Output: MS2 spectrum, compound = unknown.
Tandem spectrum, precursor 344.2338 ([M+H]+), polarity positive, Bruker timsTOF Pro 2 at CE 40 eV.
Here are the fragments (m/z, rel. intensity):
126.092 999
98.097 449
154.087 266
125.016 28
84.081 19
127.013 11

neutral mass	343.2260
precursor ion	C20H30N3O2+
fragments	154.087 C8H12NO2+, 126.092 C7H12NO+, 98.097 C6H12N+
formula	C20H29N3O2
rdbe	8
groups	amide, lactam, aniline nitrogen, benzene ring, piperidine
smiles	Cc1ccccc1NC1CCN(C(=O)CN2CCCCCC2=O)CC1
